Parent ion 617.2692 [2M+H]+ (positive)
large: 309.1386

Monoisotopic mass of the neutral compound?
308.1307
Formula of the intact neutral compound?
C14H20N4O2S
Which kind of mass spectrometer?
Bruker timsTOF Pro 2
CE:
20 eV
Collision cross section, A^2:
250.1
